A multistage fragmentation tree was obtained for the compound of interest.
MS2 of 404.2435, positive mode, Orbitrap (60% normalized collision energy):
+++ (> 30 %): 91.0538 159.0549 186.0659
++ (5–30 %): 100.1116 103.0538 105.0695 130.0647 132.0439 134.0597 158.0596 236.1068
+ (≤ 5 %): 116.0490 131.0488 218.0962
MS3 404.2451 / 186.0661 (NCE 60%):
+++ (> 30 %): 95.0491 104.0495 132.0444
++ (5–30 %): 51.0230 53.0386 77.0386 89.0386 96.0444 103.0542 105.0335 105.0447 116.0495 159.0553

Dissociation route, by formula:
C24H30N5O+, minus C14H22N2 gives C10H8N3O+
By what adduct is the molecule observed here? [M+H]+. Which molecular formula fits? C24H29N5O. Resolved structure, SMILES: CC1CCN(C(CNC(=O)c2ccccc2Cn2cncn2)c2ccccc2)CC1.
